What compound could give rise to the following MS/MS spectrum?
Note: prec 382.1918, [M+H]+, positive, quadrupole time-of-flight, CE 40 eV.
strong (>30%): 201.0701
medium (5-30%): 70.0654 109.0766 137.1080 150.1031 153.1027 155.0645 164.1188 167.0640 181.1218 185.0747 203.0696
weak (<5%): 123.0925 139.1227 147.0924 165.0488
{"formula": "C17H27N5O3S", "smiles": "CCc1nn(C)c(CC)c1S(=O)(=O)NC1CCOC1c1cnn(CC)c1"}
